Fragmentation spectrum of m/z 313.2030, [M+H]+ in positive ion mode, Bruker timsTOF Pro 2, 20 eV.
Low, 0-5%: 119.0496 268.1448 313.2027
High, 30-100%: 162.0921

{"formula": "C18H24N4O", "fragments": "162.0921 C10H12NO+", "smiles": "CN(C)Cc1ccccc1C(=O)N1CCCC(n2cccn2)C1"}
